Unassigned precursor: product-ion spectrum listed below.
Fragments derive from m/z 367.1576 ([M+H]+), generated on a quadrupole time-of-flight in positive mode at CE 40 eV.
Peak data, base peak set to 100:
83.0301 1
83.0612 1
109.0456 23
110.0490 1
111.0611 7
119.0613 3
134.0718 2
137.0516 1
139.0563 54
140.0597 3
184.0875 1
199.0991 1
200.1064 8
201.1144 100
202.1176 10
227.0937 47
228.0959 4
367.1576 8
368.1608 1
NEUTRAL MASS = 366.1492
PRECURSOR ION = C20H20FN4O2+
DIAGNOSTIC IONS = 109.0456 = fluorobenzyl
FORMULA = C20H19FN4O2
RDBE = 13
GROUPS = amide, methoxy, benzene ring, aryl fluoride
SMILES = COc1ccc(F)cc1CC(=O)Nc1cccc(-c2nc(C3CC3)n[nH]2)c1
